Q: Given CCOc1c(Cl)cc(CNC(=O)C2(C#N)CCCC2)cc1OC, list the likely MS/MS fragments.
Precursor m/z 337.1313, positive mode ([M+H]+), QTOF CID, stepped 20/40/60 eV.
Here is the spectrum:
94.066 | 22 (C6H8N+); 121.029 | 22 (C7H5O2+); 128.003 | 109 (C6H5ClO+); 155.998 | 207 (C7H5ClO2+); 171.022 | 1000 (C8H8ClO2+); 199.053 | 423 (C10H12ClO2+)
CCS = 184.9
